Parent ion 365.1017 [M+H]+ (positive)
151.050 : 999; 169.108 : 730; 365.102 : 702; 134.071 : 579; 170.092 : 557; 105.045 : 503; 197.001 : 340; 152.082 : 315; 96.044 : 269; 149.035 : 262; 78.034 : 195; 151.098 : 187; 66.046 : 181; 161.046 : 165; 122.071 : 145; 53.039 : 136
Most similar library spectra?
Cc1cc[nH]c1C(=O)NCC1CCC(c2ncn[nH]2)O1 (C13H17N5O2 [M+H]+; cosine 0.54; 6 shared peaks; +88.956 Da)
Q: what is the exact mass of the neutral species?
364.0954
Which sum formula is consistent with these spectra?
C14H16N6O4S
Major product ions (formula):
197.001 C7H5N2O3S+; 169.108 C7H13N4O+; 152.082 C7H10N3O+; 134.071 C7H8N3+; 105.045 C6H5N2+
Substructure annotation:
sulfonamide; benzene ring; imidazole
Any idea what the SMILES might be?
n1[nH]c(CNS(=O)(=O)c2ccc3[nH]c(=O)[nH]c3c2)nc1C1CCCO1
Which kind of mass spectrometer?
Orbitrap ID-X, MSn scans merged into one pseudo-MS2
Energy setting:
merged NCE 20/30/40/60
